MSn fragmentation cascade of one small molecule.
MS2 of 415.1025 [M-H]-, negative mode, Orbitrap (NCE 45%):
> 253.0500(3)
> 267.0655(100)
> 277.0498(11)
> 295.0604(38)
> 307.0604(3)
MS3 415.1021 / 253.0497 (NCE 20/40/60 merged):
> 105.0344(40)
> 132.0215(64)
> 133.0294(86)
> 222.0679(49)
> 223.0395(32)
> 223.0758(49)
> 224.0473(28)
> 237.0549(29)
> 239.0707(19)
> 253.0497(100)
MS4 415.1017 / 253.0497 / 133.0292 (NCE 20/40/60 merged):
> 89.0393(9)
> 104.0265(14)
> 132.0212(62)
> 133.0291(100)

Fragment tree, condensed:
C21H19O9-, minus C6H10O5 gives C15H9O4-, minus C7H4O2 gives C8H5O2-
Composition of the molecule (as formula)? C21H20O9. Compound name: Puerarin. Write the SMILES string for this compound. c1(O)ccc(-c2coc3c(C4OC(CO)C(O)C(O)C4O)c(O)ccc3c2=O)cc1.
